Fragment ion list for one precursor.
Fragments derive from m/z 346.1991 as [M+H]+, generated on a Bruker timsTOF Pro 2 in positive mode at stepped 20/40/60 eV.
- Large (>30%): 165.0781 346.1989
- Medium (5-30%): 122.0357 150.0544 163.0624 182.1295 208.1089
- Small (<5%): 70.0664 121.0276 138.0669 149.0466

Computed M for [M+H]+: 346.1991 - 1.0073 = 345.1918
Taking C16H23N7O2 from the 33 candidates at 10 ppm (+1.5 ppm error, RDBE 9).
Product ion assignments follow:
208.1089 C10H14N3O2+, loss of C6H10N4
182.1295 C9H16N3O+, loss of C7H8N4O
165.0781 C7H9N4O+, loss of C9H15N3O
163.0624 C7H7N4O+, loss of C9H17N3O
149.0466 C6H5N4O+, loss of C10H19N3O
122.0357 C5H4N3O+, loss of C11H20N4O
70.0664 C4H8N+, loss of C12H16N6O2; pyrrolinium (proline/pyrrolidine immonium)
Bond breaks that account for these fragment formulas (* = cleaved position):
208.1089 *C(=O)N1CCCC1c1noc(C(C)C)n1
182.1295 *N1CCCC1c1noc(C(C)C)n1
165.0781 *C(=O)Nc1cnc(N(C)C)nc1
163.0624 *C(=O)Nc1cnc(N(C)C)nc1
Conclusion: N-[2-(dimethylamino)pyrimidin-5-yl]-2-[5-(propan-2-yl)-1,2,4-oxadiazol-3-yl]pyrrolidine-1-carboxamide, C16H23N7O2, O=C(Nc1cnc(N(C)C)nc1)N1CCCC1c1noc(C(C)C)n1.
